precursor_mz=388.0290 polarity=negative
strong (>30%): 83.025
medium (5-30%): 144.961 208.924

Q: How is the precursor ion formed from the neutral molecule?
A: [M-H]-
Q: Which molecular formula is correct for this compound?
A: C15H17Cl2N3O3S
Q: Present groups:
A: sulfonamide, benzene ring, aryl chloride
Q: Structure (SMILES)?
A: Cc1nc(C2(NS(=O)(=O)c3cc(Cl)cc(Cl)c3)CCCCC2)no1
Q: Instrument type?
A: Bruker timsTOF Pro 2
Q: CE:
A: 40 eV
Q: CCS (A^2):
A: 179.2
